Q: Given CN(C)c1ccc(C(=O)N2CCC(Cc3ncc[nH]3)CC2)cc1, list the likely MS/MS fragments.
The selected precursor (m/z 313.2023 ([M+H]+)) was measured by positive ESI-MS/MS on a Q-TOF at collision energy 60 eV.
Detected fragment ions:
Dominant: m/z 77.039, 105.058, 120.081, 148.076
Intermediate: m/z 79.055, 91.055, 104.050, 118.066
CCS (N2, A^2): 179.0
